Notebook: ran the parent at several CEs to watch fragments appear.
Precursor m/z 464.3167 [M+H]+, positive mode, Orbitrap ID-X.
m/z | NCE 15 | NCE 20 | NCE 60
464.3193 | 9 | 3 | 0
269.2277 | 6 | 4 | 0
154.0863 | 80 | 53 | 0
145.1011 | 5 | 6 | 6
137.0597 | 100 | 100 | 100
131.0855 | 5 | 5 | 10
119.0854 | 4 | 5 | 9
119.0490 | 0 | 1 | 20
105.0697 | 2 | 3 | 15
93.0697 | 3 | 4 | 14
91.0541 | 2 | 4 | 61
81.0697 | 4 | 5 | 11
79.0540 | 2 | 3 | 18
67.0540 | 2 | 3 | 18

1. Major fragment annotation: 154.0863 C8H12NO2+; 137.0597 C8H9O2+; 131.0855 C10H11+; 119.0490 C8H7O+; 105.0697 C8H9+; 93.0697 C7H9+; 91.0541 C7H7+; 81.0697 C6H9+
2. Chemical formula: C30H41NO3
3. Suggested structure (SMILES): CCC=CCC=CCC=CCC=CCC=CCC=CCCC(=O)NCCc1ccc(O)c(O)c1
4. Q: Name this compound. dopamine-C22:6
